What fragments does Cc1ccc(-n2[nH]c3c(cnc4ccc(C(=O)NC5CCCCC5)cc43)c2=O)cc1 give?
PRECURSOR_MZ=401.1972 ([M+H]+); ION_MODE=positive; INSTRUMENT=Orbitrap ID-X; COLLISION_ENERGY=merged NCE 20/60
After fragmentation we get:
(401.1970,1.000) "C24H25N4O2+"
(319.1187,0.455) "C18H15N4O2+"
(276.1124,0.113) "C17H14N3O+"
(274.0972,0.048) "C17H12N3O+"
(79.0538,0.039) "C6H7+"
(304.0991,0.038)
(169.0632,0.030) "C10H7N3+"
(253.1328,0.025)
(254.1410,0.025)
(213.0769,0.022) "C11H9N4O+"
